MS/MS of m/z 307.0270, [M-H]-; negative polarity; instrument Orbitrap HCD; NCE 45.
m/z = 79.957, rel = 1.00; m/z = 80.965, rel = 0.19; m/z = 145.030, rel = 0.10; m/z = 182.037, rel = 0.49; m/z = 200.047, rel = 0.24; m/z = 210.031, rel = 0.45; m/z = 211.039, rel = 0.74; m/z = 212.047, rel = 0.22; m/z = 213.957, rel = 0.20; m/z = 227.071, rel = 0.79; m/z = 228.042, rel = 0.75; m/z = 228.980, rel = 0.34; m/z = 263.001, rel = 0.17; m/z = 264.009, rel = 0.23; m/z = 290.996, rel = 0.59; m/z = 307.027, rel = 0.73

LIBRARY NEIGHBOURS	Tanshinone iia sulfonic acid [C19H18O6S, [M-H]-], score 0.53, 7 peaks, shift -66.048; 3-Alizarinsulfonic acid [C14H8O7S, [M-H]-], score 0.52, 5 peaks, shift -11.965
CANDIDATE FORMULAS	C12H10Cl2N6 (-0.4 ppm), C14H12O6S (-3.8 ppm), C10H8F4N4OS (-4.0 ppm), C18H12OS2 (+4.3 ppm); 46 CHNOPSFCl formulas within 5 ppm
FORMULA	C14H12O6S
DIAGNOSTIC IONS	79.957 = SO3 radical anion
CLASS	Benzenoids > Benzene and substituted derivatives > Benzophenones
GROUPS	ketone; phenol; methoxy; sulfonic acid; benzene ring
SMILES	COc1cc(O)c(C(=O)c2ccccc2)cc1S(=O)(=O)O
NAME	Sulisobenzone
